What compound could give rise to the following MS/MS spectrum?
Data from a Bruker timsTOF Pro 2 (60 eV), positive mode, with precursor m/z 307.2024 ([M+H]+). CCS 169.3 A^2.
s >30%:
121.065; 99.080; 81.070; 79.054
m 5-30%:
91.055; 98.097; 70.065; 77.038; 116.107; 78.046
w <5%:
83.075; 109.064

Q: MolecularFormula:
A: C17H26N2O3
Q: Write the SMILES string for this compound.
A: COc1ccc(CCCNC(=O)NC(C)C2CCCO2)cc1
